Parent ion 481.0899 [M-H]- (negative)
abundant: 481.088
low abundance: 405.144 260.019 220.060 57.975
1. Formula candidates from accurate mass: C24H22N2O5S2 (+0.3 ppm), C19H25F2O8PS (-0.8 ppm), C17H19F5N6OS2 (-2.1 ppm), C20H15F5N6OS (+4.9 ppm); 234 CHNOPSFCl formulas within 5 ppm
2. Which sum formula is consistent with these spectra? C24H22N2O5S2
3. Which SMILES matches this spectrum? c1cc(NC(=O)CCCN2C(=O)C(=CC(C)=Cc3ccccc3)SC2=S)cc(O)c1C(=O)O
4. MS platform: Orbitrap ID-X
5. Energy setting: NCE 20%
